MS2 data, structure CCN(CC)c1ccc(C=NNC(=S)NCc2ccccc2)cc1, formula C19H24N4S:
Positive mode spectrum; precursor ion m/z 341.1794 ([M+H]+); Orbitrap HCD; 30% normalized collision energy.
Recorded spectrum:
<peaks>
<Peak mz="91.0540" RelativeIntensity="2" annotation="C7H7+"/>
<Peak mz="134.0962" RelativeIntensity="4" annotation="C9H12N+"/>
<Peak mz="148.0993" RelativeIntensity="6" annotation="C9H12N2+"/>
<Peak mz="149.1197" RelativeIntensity="33" annotation="C10H15N+"/>
<Peak mz="161.1072" RelativeIntensity="7" annotation="C10H13N2+"/>
<Peak mz="175.1229" RelativeIntensity="44" annotation="C11H15N2+"/>
<Peak mz="176.1306" RelativeIntensity="100" annotation="C11H16N2+"/>
<Peak mz="177.1385" RelativeIntensity="5" annotation="C11H17N2+"/>
<Peak mz="233.0980" RelativeIntensity="2" annotation="C12H15N3S+"/>
<Peak mz="234.1058" RelativeIntensity="30" annotation="C12H16N3S+"/>
</peaks>
